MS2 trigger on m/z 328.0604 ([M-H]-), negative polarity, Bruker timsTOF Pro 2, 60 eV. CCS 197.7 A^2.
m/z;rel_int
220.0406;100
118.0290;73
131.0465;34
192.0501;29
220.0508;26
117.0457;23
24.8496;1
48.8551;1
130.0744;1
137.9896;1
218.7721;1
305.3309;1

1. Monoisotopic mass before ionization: 329.0680
2. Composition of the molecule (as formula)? C15H12ClN5O2
3. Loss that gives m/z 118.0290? C8H7ClN4O
4. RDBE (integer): 12
5. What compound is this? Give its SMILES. COc1ccc(C(=O)Nc2cccc(-c3nnn[nH]3)c2)c(Cl)c1
